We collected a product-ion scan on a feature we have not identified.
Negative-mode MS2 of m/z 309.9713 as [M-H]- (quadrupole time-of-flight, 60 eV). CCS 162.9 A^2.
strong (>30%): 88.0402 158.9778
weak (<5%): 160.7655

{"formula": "C10H11Cl2NO4S", "smiles": "CN(CC(=O)O)S(=O)(=O)Cc1c(Cl)cccc1Cl"}
